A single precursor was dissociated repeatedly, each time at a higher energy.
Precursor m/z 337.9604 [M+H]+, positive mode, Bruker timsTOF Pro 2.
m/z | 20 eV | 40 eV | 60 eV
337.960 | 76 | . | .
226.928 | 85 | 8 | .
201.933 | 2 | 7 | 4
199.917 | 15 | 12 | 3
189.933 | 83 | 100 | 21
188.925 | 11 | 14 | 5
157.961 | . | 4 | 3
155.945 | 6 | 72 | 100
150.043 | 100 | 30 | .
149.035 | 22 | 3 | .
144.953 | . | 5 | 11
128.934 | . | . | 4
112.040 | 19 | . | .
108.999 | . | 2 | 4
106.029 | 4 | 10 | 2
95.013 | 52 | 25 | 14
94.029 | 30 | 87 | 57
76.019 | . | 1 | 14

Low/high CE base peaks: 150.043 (C7H6N2O2+) / 155.945 (C5H3BrN+).
Interpreted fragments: 199.917 C6H3BrNS+, 189.933 C5H5BrNS+, 188.925 C5H4BrNS+, 155.945 C5H3BrN+, 150.043 C7H6N2O2+, 149.035 C7H5N2O2+, 76.019 C5H2N+. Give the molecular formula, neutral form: C12H8BrN3O2S. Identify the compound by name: 5-bromo-2-({[5-(furan-2-yl)-1,2,4-oxadiazol-3-yl]methyl}sulfanyl)pyridine. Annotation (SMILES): Brc1ccc(SCc2noc(-c3ccco3)n2)nc1.
